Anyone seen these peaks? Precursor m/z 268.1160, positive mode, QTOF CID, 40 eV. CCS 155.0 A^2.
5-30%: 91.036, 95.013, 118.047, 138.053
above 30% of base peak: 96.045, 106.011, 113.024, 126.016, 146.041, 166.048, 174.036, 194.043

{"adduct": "[M+H]+", "formula": "C11H16F3NO3", "smiles": "CCCCN(CC(F)(F)F)C(=O)C1CC1C(=O)O"}
